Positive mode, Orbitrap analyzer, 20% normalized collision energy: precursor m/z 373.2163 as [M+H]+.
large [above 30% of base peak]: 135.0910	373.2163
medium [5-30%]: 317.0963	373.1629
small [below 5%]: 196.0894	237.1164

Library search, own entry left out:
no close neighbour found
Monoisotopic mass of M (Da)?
372.2096
Candidate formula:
C19H28N6S
Annotate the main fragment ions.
237.1164 C11H17N4S+, 196.0894 C9H14N3S+, 135.0910 C8H11N2+
Functional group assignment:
tertiary amine; thioether; piperazine; pyrazole; pyrimidine
What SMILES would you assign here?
CSc1nc(C)c(C)c(N2CCN(Cc3c4c(nn3C)CCC4)CC2)n1
